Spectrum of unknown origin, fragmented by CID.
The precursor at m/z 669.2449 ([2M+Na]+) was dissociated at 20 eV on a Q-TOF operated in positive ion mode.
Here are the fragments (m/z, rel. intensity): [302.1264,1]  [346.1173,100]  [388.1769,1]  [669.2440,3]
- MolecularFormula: C18H17N3O3
- In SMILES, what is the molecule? Cn1cc(COC(=O)c2nc(-c3ccccc3)oc2C2CC2)cn1
- Give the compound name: (1-methyl-1H-pyrazol-4-yl)methyl 5-cyclopropyl-2-phenyl-1,3-oxazole-4-carboxylate
